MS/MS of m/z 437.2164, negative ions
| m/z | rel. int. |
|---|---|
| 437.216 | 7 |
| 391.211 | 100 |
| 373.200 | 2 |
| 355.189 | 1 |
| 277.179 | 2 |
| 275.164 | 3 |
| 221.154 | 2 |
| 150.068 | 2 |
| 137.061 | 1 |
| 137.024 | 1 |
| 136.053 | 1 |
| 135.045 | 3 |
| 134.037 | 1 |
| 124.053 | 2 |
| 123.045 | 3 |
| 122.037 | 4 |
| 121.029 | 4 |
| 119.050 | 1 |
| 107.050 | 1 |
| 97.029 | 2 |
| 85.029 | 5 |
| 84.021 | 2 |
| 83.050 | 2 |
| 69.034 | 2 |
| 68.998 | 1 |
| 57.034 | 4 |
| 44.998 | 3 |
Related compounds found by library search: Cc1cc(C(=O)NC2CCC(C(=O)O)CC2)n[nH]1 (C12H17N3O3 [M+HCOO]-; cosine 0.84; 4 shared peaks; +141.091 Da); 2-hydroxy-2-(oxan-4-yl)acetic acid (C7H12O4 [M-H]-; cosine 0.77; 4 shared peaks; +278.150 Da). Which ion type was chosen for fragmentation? [M+HCOO]-. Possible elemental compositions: C17H32F4O5 (-1.0 ppm), C18H34ClFN4S (+1.3 ppm), C12H30F2N6O6 (-3.3 ppm), C22H32O6 (-4.3 ppm), C18H28F4N4O (-4.4 ppm); 27 CHNOPSFCl formulas within 5 ppm. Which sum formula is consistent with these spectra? C22H32O6. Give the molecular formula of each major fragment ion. 391.211 C22H31O6-; 275.164 C17H23O3-; 135.045 C8H7O2-; 122.037 C7H6O2-; 121.029 C7H5O2-; 85.029 C4H5O2-; 57.034 C3H5O-. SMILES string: C=C1C(O)C(O)C2(CC3C(C)=CCC4C(C)(C(=O)O)CCCC34C)OC2C1O. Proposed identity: Epoxyphomalin C. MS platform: Orbitrap ID-X. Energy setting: NCE 15/20/60 merged.
